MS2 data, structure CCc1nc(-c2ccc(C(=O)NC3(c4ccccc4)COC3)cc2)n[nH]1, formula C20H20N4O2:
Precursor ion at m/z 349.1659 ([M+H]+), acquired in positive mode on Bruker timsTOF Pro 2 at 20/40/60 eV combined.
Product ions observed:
{"data": {"349.166": [100, "C20H21N4O2+"], "319.155": [55, "C19H19N4O+"], "173.095": 34, "200.082": [30, "C11H10N3O+"], "291.160": [22, "C18H19N4+"], "172.087": [21, "C10H10N3+"], "146.061": [11, "C9H8NO+"]}}
